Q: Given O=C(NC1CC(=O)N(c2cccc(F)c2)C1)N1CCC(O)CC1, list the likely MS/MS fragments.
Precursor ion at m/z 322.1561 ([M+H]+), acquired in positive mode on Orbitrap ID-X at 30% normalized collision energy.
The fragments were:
84.081;11 / 102.091;5 / 127.087;7 / 128.071;26 / 145.097;25 / 178.066;100 / 322.157;6
